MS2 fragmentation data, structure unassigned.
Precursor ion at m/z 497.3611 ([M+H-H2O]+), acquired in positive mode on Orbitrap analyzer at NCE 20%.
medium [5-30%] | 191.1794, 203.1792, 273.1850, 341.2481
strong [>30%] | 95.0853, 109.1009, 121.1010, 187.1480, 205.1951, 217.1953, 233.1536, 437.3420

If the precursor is [M+H-H2O]+, then M = 497.3611 + 17.0033 = 514.3644 Da.
Against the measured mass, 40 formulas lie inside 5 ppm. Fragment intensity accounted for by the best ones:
C25H47FN6O4 +0.2 ppm, 100%
C28H46N6O3 +2.4 ppm, 100%
C32H50O5 -2.8 ppm, 100%
Parsimony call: C32H50O5 (-2.8 ppm, RDBE 8) beats C28H46N6O3, which covers the fragments equally but needs more heteroatom kinds.
Peak-by-peak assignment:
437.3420 C30H45O2+, loss of acetic acid (C2H4O2)
233.1536 C15H21O2+, loss of C17H28O2
217.1953 C16H25+, loss of C16H24O4
205.1951 C15H25+, loss of C17H24O4
187.1480 C14H19+, loss of C18H30O4
109.1009 C8H13+, loss of C24H36O4
95.0853 C7H11+, loss of C25H38O4
Fragment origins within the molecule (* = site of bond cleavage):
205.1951 *C=C1C2C(C)C(C)CCC2(C)CCC1(*)C
To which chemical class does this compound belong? Lipids and lipid-like molecules > Prenol lipids
Hit: 3-O-acetyl-11-hydroxy-beta-boswellic acid, C32H50O5, CC(=O)OC1CCC2(C)C(CCC3(C)C2C(O)C=C2C4C(C)C(C)CCC4(C)CCC23C)C1(C)C(=O)O
Similar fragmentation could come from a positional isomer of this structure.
